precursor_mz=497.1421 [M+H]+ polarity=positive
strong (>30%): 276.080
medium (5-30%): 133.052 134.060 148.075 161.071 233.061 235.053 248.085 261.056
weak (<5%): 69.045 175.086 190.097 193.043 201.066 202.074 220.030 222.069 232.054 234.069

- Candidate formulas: C28H18F2N4O3 (+0.3 ppm), C23H24N6O3S2 (-0.6 ppm), C15H26F2N2O14 (-0.8 ppm), C19H26ClN8O2PS (+4.6 ppm); 228 CHNOPSFCl formulas within 5 ppm
- Identify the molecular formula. C23H24N6O3S2
- For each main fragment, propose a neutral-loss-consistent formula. 276.080 C13H14N3O2S+, 248.085 C12H14N3OS+, 234.069 C11H12N3OS+
- Substructures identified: ketone; methoxy; thioether; benzene ring
- 2D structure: c1(SCC(=O)CSc2nnc(-c3ccc(OC)cc3)n2C)nnc(-c2ccc(OC)cc2)n1C
- Instrument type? Orbitrap ID-X
- Which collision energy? NCE 60%
